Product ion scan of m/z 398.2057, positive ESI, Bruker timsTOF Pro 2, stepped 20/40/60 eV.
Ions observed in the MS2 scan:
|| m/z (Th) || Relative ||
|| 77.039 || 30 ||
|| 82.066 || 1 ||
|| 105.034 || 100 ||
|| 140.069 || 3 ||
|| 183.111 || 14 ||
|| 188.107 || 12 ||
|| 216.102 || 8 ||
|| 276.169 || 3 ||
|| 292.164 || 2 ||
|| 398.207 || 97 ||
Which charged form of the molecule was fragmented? [M+H]+. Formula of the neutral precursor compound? C20H26F3N3O2. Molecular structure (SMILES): C(F)(F)(F)C(C)N1CCN(C(=O)C2CCN(C(=O)c3ccccc3)CC2)CC1.
